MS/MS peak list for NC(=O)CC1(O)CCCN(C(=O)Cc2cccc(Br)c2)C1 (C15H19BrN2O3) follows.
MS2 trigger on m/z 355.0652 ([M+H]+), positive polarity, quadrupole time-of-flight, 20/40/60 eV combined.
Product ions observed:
# 5–30 %
112.076 / 292.033
# > 30 %
96.082 / 124.076 / 141.103 / 168.965 / 320.029 / 337.055 / 355.065
